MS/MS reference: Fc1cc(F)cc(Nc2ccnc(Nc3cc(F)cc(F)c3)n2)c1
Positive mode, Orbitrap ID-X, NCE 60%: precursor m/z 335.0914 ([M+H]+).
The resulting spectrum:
127.0354:7 130.0464:2[C6H6F2N+] 131.0304:2 141.0259:5 152.0307:3 154.0463:54 155.0415:12 164.0307:11 179.0417:4 181.0573:100 186.0463:3[C10H5FN3+] 204.0569:8 206.0526:12[C10H6F2N3+] 292.0494:2 318.0651:15[C16H8F4N3+] 335.0916:4[C16H11F4N4+]
